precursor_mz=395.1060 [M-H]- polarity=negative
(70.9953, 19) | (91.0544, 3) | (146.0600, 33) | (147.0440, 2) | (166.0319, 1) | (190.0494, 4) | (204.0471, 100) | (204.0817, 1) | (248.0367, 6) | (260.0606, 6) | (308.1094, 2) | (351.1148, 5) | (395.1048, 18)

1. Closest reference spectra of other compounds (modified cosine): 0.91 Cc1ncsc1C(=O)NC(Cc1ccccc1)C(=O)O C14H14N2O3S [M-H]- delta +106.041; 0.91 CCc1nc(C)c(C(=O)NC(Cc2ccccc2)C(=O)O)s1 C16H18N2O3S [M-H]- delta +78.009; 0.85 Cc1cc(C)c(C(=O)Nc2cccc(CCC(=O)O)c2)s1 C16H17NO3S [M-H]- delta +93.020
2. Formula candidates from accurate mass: C22H21O5P (+1.6 ppm), C11H24ClF2N4O5P (-2.1 ppm), C21H20N2O4S (-2.8 ppm), C18H21ClF4O3 (+4.4 ppm); 96 CHNOPSFCl formulas within 5 ppm
3. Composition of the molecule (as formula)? C21H20N2O4S
4. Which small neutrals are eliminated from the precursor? CO2 (carbon dioxide) to 351.1148
5. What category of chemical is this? Carboxylic acids and derivatives / Amino acids, peptides, and analogues
6. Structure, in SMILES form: COc1cccc(-c2nc(C)c(C(=O)NC(Cc3ccccc3)C(=O)O)s2)c1
7. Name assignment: EiM08-12838
8. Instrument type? Orbitrap ID-X
9. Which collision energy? NCE 20%
